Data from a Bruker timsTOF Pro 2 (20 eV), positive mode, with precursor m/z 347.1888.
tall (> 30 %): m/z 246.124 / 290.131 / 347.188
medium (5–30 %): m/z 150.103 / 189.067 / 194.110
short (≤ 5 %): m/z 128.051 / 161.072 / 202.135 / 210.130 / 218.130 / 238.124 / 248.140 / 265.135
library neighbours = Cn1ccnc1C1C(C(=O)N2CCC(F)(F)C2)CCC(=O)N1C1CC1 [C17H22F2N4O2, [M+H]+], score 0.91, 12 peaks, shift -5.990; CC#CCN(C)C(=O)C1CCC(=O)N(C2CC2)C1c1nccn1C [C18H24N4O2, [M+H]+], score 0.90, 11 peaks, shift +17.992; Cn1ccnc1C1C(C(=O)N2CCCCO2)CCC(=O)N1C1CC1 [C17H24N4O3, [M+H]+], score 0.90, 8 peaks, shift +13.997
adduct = [M+H]+
candidate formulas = C18H23FN4O2 (+2.9 ppm), C13H29F2N2O4P (-5.1 ppm), C15H29F3O3S (+7.4 ppm); 42 CHNOPSFCl formulas within 10 ppm
formula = C18H23FN4O2
fragments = 290.131 C15H17FN3O2+; 246.124 C13H16N3O2+; 194.110 C10H13FN3+; 189.067 C10H9N2O2+
smiles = Cn1ccnc1C1C(C(=O)N2CCC=C(F)C2)CCC(=O)N1C1CC1
